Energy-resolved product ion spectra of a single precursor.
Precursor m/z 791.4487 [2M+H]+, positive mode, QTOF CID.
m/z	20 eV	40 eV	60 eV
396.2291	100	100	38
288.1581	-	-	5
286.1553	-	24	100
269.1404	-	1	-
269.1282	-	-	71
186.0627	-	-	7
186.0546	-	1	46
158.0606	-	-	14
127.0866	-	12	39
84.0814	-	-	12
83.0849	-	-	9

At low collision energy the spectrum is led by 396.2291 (C23H30N3O3+); at high energy, 286.1553 (C16H20N3O2+) takes over.
Product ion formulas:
396.2291 C23H30N3O3+, 286.1553 C16H20N3O2+, 269.1282 C16H17N2O2+, 186.0546 C11H8NO2+, 158.0606 C10H8NO+, 127.0866 C6H11N2O+, 84.0814 C5H10N+
What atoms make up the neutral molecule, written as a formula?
C23H29N3O3
Putative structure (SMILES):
Cc1nc(-c2ccccc2)oc1C(=O)N1CCC(NC(=O)CC2CCCC2)CC1
